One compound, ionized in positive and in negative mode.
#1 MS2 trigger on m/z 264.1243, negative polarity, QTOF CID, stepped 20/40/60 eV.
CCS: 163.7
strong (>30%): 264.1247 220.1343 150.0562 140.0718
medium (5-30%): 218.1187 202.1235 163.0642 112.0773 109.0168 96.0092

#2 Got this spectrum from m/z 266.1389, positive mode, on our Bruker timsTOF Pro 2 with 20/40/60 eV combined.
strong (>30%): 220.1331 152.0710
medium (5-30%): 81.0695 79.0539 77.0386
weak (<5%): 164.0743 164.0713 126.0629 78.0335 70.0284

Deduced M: 265.1316 from 264.1243 as [M-H]-, 265.1316 from 266.1389 as [M+H]+.
Which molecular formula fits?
C14H19NO4
Product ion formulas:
from the [M+H]+ precursor, 220.1331 C13H18NO2+, 152.0710 C8H10NO2+, 81.0695 C6H9+, 79.0539 C6H7+, 77.0386 C6H5+
Deduced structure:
CC(C)CC(C(=O)O)N1C(=O)C2CC=CCC2C1=O
